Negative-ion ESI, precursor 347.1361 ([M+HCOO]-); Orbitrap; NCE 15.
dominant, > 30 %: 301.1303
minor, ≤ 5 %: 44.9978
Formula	C15H18N4O3
Neutral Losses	CH2O2 (formic acid from the adduct) to 301.1303
Smiles	COCCN1CC(C(=O)Nc2ccc3[nH]ncc3c2)CC1=O
